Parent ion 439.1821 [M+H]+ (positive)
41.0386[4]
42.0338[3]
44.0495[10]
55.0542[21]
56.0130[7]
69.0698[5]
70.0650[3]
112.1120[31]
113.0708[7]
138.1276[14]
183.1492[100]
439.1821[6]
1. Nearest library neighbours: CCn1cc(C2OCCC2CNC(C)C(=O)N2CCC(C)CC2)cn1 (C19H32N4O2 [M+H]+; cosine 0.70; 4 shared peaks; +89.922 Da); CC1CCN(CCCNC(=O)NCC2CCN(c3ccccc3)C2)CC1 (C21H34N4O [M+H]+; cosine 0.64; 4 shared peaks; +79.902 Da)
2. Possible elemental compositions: C16H34F3N2O2PS2 (-0.7 ppm), C18H29F6O3P (-2.3 ppm), C20H27FN4O4S (+2.6 ppm), C28H26N2OS (-4.0 ppm), C12H31FN6O6S2 (+4.0 ppm); 103 CHNOPSFCl formulas within 5 ppm
3. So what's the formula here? C20H27FN4O4S
4. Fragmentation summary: 183.1492 C10H19N2O+, 112.1120 C7H14N+, 55.0542 C4H7+
5. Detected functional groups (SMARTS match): amide, sulfone, tertiary amine, benzene ring, piperidine, aryl fluoride
6. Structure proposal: c1cc(S(=O)(=O)CCc2noc(C(=O)NCCCN3CCCC(C)C3)n2)ccc1F
7. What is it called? 3-[2-(4-FLUOROBENZENESULFONYL)ETHYL]-N-[3-(3-METHYLPIPERIDIN-1-YL)PROPYL]-1,2,4-OXADIAZOLE-5-CARBOXAMIDE
8. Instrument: Orbitrap ID-X, MSn scans merged into one pseudo-MS2
9. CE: stepped or merged NCE 20/40/45/60
